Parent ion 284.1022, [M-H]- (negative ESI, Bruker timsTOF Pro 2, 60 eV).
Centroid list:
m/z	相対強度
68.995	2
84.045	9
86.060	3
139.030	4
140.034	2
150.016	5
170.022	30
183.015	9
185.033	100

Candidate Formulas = C8H20FN5OS2 (+0.5 ppm), C13H14F3N3O (+2.0 ppm), C10H15N5O5 (+7.6 ppm); 30 CHNOPSFCl formulas within 10 ppm
Formula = C13H14F3N3O
Fragments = 185.033 C8H4F3N2-, 170.022 C8H3F3N-, 84.045 C4H6NO-
Smiles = C(Nc1ccc(C#N)c(C(F)(F)F)c1)C(C)(C)C(N)=O
